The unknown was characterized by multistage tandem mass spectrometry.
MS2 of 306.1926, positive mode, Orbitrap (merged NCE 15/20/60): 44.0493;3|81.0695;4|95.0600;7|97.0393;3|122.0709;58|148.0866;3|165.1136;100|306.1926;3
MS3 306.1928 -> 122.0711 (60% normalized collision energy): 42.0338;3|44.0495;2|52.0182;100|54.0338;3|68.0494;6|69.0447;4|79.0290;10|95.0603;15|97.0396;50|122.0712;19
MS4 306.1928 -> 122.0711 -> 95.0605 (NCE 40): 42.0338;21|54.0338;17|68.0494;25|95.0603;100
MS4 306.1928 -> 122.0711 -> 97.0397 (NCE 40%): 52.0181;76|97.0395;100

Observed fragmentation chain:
C15H24N5O2+ -(C9H16N2O2)-> C6H8N3+ -(CHN)-> C5H7N2+
1. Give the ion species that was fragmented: [M+H]+
2. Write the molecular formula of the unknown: C15H23N5O2
3. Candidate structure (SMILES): n1ccnc(N2CCN(C(=O)NC3CCC(O)CC3)CC2)c1
